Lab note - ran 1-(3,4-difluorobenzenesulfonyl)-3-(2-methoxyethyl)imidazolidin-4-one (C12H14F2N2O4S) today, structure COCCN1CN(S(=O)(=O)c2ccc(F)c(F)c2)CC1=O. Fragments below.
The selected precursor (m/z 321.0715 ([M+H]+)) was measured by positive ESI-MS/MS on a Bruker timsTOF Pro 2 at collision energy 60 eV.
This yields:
# abundant (above 30% of base peak)
113.020 [C6H3F2+]
# less abundant (5-30%)
85.053 [C4H7NO+]	111.056 [C5H7N2O+]	141.026
# low abundance (below 5%)
63.024	85.040 [C3H5N2O+]	88.076 [C4H10NO+]	93.014 [C6H2F+]
